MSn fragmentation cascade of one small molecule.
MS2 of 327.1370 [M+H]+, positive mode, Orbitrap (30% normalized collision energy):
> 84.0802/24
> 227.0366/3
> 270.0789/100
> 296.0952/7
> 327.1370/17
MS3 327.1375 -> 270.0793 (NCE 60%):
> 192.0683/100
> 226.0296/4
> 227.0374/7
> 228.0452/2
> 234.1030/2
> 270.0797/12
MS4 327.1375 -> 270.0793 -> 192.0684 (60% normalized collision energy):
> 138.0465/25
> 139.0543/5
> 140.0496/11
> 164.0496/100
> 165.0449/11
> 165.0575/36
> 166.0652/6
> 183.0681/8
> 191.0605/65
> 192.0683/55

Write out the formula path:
C18H20ClN4+ -(C3H7N)-> C15H13ClN3+ -(C2H5ClN)-> C13H8N2+
Based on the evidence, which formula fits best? C18H19ClN4
Compound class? Dibenzodiazepines
Structure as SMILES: CN1CCN(C2=Nc3cc(Cl)ccc3Nc3ccccc32)CC1
Exam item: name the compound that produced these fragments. clozapine
